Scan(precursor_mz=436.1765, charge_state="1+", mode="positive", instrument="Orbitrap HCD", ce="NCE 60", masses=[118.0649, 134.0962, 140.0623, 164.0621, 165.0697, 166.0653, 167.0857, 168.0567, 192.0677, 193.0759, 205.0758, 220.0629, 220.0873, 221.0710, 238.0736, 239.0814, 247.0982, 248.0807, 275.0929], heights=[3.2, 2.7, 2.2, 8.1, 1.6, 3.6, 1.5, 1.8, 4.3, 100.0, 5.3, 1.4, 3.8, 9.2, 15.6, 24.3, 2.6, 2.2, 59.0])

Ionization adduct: [M+H]+
Which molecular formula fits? C26H21N5O2
Deduced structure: O=C(Cn1ncn2nc(-c3cccc4ccccc34)cc2c1=O)N1CCCc2ccccc21
